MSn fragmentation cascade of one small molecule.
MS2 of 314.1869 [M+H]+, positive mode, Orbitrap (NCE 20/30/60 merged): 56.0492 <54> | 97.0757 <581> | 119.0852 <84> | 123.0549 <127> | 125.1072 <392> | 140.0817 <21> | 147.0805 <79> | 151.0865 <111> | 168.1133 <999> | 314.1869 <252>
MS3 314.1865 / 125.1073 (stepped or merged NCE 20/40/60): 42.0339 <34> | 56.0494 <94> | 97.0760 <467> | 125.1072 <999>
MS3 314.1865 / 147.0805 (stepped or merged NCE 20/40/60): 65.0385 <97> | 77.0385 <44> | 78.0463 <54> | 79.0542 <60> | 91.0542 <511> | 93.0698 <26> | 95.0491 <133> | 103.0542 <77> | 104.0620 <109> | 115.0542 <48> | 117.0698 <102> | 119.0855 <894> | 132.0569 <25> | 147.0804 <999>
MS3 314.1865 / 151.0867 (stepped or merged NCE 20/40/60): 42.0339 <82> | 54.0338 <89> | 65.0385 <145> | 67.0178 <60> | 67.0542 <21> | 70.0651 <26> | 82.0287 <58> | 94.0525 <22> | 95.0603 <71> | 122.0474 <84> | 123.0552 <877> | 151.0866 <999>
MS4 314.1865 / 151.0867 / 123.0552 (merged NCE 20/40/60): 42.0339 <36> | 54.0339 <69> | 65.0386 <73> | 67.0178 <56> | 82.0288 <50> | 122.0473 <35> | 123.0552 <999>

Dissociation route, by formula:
C18H24N3O2+, minus C11H11NO2 gives C7H13N2+
C18H24N3O2+, minus C8H13N3O gives C10H11O+
C18H24N3O2+, minus C10H13NO gives C8H11N2O+, minus C2H4 gives C6H7N2O+
{"formula": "C18H23N3O2", "smiles": "CCn1nc(C)c(C(=O)NC2COc3c2ccc(C)c3C)c1C"}
